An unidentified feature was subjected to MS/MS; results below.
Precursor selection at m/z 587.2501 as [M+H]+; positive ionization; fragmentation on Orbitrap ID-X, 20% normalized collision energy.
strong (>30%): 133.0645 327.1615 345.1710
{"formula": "C31H38O11", "rdbe": "13", "groups": "ester; ketone; alcohol; benzene ring", "smiles": "O=C(OC1C2C3(OC(C)=O)COC3CC(O)C2(C)C(=O)C(OC(C)=O)C2=C(C)C(O)CC1(O)C2(C)C)c1ccccc1", "name": "Baccatin III"}
